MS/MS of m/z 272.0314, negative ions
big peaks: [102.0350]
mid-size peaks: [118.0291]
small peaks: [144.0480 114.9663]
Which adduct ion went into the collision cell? [M-H]-
Empirical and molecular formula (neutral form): C10H9F2N3O2S
Elemental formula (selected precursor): C10H8F2N3O2S-
Molecular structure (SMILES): O=S(=O)(c1ccc(Cn2ccnn2)cc1)C(F)F
Exam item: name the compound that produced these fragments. 1-[(4-difluoromethanesulfonylphenyl)methyl]-1H-1,2,3-triazole
MS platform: Bruker timsTOF Pro 2
Energy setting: 60 eV
CCS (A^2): 165.3
